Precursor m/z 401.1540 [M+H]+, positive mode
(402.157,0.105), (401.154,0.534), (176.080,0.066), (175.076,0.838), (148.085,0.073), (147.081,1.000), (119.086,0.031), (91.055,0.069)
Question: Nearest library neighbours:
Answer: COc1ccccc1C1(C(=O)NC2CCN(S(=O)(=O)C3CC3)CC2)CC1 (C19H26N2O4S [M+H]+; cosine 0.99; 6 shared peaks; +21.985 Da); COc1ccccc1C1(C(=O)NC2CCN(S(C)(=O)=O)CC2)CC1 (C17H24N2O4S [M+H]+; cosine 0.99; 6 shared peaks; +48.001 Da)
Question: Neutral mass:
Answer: 400.1457
Question: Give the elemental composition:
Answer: C21H24N2O4S
Question: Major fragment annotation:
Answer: 175.076 C11H11O2+, 147.081 C10H11O+, 91.055 C7H7+
Question: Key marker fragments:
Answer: 91.055 = benzyl/tropylium
Question: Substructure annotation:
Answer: amide; methoxy; aniline nitrogen; sulfonamide; benzene ring
Question: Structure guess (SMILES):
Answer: COc1ccccc1C1(C(=O)N2CCN(S(C)(=O)=O)c3ccccc3C2)CC1
Question: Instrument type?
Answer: Bruker timsTOF Pro 2
Question: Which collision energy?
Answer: 20 eV
Question: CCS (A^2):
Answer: 187.5
